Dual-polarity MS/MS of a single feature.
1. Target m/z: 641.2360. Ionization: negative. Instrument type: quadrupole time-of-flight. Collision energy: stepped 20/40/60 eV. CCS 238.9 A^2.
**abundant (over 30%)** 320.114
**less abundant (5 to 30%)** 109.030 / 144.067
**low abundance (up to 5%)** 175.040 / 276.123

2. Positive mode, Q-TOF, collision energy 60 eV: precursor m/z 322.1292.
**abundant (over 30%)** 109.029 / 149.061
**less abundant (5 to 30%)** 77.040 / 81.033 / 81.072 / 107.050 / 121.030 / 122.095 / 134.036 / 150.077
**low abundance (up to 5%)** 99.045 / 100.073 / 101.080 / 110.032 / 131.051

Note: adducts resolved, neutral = 321.1216 from 641.2360 as [2M-H]-; 321.1219 from 322.1292 as [M+H]+.
{"formula": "C16H19NO6", "fragments": "from the [M+H]+ precursor, 149.061 C9H9O2+; 134.036 C8H6O2+; 121.030 C7H5O2+; 109.029 C6H5O2+; 81.033 C5H5O+", "smiles": "CC1Oc2ccccc2OC1C(=O)NC1(C(=O)O)CCOCC1"}
